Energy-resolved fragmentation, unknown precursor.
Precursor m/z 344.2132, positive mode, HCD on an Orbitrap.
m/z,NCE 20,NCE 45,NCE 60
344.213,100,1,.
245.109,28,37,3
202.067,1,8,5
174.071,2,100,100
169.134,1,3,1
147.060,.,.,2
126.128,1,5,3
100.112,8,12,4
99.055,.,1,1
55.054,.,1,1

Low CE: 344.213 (C20H27FN3O+) most intense. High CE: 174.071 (C11H9FN+) most intense.
Which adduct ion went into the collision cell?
[M+H]+
Major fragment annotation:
245.109 C14H14FN2O+, 174.071 C11H9FN+, 100.112 C6H14N+
Chemical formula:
C20H26FN3O
Report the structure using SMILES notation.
CC1CCCCN1CCNC(=O)Cc1cccn1-c1ccc(F)cc1
Assigned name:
2-[1-(4-FLUOROPHENYL)-1H-PYRROL-2-YL]-N-[2-(2-METHYLPIPERIDIN-1-YL)ETHYL]ACETAMIDE
